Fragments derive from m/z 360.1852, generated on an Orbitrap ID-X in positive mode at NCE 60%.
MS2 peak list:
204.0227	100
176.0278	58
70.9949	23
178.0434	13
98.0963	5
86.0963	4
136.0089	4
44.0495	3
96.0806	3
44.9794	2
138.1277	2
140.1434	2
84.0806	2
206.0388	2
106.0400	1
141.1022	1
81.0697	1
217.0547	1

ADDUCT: [M+H]+
CANDIDATE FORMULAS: C18H25N5OS (-0.2 ppm), C10H27ClFN9S (-1.0 ppm), C20H26ClN3O (+4.1 ppm), C15H23F6N3 (-4.7 ppm); 25 CHNOPSFCl formulas within 5 ppm
FORMULA: C18H25N5OS
SMILES: Cc1nc(-c2ncccn2)sc1C(=O)NCC1CCCN(C(C)C)C1
